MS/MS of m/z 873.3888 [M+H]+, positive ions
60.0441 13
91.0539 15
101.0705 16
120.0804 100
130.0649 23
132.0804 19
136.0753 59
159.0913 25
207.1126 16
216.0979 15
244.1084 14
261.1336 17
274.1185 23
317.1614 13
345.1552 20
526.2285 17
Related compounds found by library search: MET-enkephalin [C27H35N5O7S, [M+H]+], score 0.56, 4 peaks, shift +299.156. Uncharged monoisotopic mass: 872.3817. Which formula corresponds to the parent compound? C42H52N10O11. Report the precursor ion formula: C42H53N10O11+. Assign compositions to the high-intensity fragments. 159.0913 C10H11N2+; 136.0753 C8H10NO+; 120.0804 C8H10N+. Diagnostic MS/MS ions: 159.0913 = tryptophan immonium; 136.0753 = tyrosine immonium; 130.0649 = indolylmethyl (quinolinium); 120.0804 = phenylalanine immonium. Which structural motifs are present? amide; phenol; alcohol; primary amine; benzene ring; indole. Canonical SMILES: C(c1c[nH]c2ccccc12)C(NC(=O)C(CO)NC(=O)C(Cc1ccc(O)cc1)NC(=O)C(Cc1ccccc1)NC(=O)C(CO)NC(=O)C(C)NC(=O)CN)C(=O)NCC(N)=O. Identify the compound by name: Leucokinin VIII. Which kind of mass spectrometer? Orbitrap ID-X. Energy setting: NCE 20/30/60 merged.
